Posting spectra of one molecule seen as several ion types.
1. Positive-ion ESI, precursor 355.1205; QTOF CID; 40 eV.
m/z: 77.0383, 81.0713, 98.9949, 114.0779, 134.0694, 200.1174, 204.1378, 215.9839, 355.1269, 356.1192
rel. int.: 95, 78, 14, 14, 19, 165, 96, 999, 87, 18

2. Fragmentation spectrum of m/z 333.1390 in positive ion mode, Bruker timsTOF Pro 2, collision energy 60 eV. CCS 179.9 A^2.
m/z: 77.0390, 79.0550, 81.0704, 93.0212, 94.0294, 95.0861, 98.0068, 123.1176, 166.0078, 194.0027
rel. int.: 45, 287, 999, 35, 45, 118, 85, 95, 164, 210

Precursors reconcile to 332.1313 from 355.1205 as [M+Na]+, 332.1317 from 333.1390 as [M+H]+.
Question: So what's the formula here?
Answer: C16H20N4O2S
Question: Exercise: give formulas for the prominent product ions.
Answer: from the [M+H]+ precursor, 194.0027 C7H4N3O2S+; 166.0078 C6H4N3OS+; 95.0861 C7H11+; 81.0704 C6H9+; 79.0550 C6H7+
Question: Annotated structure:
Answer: CC1CC2CCCCC2N1C(=O)Nc1nnc(-c2ccco2)s1
Question: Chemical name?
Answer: N-[5-(furan-2-yl)-1,3,4-thiadiazol-2-yl]-2-methyl-octahydro-1H-indole-1-carboxamide
